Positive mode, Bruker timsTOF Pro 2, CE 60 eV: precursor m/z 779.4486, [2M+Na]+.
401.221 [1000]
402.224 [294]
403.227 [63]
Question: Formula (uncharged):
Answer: C24H30N2O2
Question: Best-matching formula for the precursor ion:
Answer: C48H60N4NaO4+
